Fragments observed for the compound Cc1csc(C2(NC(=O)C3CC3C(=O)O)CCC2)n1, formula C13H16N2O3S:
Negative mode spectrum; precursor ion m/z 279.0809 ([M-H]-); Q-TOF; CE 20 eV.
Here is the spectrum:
strong (>30%): 279.082 251.050 207.060
medium (5-30%): 98.008
weak (<5%): 83.052
